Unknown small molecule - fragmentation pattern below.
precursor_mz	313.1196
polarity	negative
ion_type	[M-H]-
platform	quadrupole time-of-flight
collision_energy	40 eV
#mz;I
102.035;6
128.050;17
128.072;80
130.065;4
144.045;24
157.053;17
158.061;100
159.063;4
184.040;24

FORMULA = C17H18N2O4
SMILES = CC1(C(=O)O)CCN(C(=O)Cn2ccc(=O)c3ccccc32)C1
